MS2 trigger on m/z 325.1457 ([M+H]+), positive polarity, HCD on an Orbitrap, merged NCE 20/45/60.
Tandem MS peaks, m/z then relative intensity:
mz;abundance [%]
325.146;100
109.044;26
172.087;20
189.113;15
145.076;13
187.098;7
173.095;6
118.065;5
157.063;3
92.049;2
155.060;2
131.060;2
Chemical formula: C18H17FN4O. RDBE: 12. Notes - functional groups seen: amide; benzene ring; pyridine; pyrazole; aryl fluoride. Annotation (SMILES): c1cc(CC(=O)NCc2cncc(-c3ccnn3C)c2)ccc1F.
